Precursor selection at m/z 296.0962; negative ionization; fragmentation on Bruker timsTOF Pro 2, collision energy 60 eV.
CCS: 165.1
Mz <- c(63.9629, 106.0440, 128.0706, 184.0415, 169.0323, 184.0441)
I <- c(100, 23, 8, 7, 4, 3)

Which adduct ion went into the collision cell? [M-H]-. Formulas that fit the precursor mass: C14H19NO4S (0.0 ppm), C12H13F2N5O2 (-0.9 ppm), C9H14F3N5O3 (-4.7 ppm), C14H16FNO5 (+7.5 ppm), C12H16FN5OS (-8.4 ppm); 32 CHNOPSFCl formulas within 10 ppm. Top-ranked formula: C14H19NO4S. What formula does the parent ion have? C14H18NO4S-. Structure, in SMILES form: c1ccc(CC)c(S(=O)(=O)N2CCCC2(C)C(=O)O)c1. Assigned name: (2S)-1-(2-ethylbenzenesulfonyl)-2-methylpyrrolidine-2-carboxylic acid.
